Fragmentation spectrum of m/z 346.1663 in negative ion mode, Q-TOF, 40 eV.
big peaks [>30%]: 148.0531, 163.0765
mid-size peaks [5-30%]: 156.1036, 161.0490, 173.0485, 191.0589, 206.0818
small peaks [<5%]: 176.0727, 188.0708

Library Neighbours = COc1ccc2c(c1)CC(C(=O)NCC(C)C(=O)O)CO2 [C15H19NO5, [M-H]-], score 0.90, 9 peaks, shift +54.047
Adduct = [M-H]-
Formula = C19H25NO5
Smiles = COc1ccc2c(c1)CC(C(=O)NCC1(C(=O)O)CCCCC1)CO2
Name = 1-{[(6-methoxy-3,4-dihydro-2H-1-benzopyran-3-yl)formamido]methyl}cyclohexane-1-carboxylic acid
